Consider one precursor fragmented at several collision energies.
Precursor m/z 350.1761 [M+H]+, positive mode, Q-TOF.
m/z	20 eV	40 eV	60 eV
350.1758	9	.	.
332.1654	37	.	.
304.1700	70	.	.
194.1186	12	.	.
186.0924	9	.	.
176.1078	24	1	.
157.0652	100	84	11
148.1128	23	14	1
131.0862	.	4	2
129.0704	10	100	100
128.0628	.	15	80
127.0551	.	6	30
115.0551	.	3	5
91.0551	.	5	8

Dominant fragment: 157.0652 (C11H9O+) at low energy, 129.0704 (C10H9+) at high energy.
Question: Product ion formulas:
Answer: 332.1654 C22H22NO2+, 304.1700 C21H22NO+, 194.1186 C11H16NO2+, 176.1078 C11H14NO+, 157.0652 C11H9O+, 148.1128 C10H14N+, 129.0704 C10H9+, 128.0628 C10H8+
Question: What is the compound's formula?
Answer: C22H23NO3
Question: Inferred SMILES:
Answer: CCC(CNC(=O)C1C2Cc3ccccc3C21)(C(=O)O)c1ccccc1
Question: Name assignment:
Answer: 2-[({1H,1aH,6H,6aH-cyclopropa[a]inden-1-yl}formamido)methyl]-2-phenylbutanoic acid
